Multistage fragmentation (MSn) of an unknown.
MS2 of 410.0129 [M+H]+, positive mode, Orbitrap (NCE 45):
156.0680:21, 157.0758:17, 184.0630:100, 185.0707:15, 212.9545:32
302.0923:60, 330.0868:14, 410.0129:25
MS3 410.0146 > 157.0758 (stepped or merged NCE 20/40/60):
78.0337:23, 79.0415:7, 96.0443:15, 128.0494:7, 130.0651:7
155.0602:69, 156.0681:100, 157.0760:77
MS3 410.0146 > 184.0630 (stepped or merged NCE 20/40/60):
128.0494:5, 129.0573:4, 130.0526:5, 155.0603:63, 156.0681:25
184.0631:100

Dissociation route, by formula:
C19H13BrN3O3+ -(C9H4BrNO3)-> C10H9N2+
C19H13BrN3O3+ -(C8H5BrNO2)-> C11H8N2O+
Chemical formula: C19H12BrN3O3. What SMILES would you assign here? Brc1cc2c(cc1C=Nc1c(-c3ccco3)nc3ccccn13)OCO2.
